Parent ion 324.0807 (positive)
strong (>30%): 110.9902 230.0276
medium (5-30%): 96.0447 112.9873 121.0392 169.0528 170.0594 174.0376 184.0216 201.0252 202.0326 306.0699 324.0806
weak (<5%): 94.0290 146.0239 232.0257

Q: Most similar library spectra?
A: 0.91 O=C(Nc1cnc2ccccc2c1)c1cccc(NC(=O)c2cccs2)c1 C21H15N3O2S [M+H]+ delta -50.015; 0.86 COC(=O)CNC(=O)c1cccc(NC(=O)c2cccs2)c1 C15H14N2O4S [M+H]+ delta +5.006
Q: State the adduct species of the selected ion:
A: [M+H]+
Q: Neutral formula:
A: C17H13N3O2S
Q: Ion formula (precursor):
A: C17H14N3O2S+
Q: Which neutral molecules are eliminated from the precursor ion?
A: H2O (water) to 306.0699
Q: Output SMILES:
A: O=C(Nc1cccnc1)c1cccc(NC(=O)c2cccs2)c1
Q: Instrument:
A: Bruker timsTOF Pro 2
Q: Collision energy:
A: 40 eV
Q: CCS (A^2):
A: 185.2
